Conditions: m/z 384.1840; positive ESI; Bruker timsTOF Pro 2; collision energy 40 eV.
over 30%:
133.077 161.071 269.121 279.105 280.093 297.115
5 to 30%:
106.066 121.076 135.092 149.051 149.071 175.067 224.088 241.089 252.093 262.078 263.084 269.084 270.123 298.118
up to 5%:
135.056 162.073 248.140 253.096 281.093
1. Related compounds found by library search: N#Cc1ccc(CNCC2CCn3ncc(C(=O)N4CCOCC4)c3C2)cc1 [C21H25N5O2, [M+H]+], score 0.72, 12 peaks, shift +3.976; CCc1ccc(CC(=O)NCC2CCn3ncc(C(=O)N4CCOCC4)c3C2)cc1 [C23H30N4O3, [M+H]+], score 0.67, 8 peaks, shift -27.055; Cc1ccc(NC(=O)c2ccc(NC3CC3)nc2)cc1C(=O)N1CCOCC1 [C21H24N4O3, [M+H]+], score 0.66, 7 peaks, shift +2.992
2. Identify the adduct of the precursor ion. [M+H]+
3. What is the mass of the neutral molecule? 383.1758
4. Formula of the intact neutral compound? C20H22FN5O2
5. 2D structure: N#Cc1c(F)cccc1N1CCCC(c2n[nH]cc2C(=O)N2CCOCC2)C1
